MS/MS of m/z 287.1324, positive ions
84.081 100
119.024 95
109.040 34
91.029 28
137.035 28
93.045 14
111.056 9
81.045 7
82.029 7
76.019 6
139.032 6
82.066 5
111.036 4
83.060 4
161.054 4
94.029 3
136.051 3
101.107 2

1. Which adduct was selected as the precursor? [M+H]+
2. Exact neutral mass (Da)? 286.1241
3. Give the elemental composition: C12H16F2N4O2
4. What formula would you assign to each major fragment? 137.035 C6H5N2O2+, 119.024 C6H3N2O+, 93.045 C5H5N2+, 91.029 C5H3N2+, 84.081 C5H10N+, 82.066 C5H8N+, 82.029 C4H4NO+, 81.045 C4H5N2+
5. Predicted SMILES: O=C(Nc1ccc(OC(F)F)nc1)NC1CCNCC1
6. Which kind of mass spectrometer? Bruker timsTOF Pro 2
7. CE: 60 eV
8. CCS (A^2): 171.0
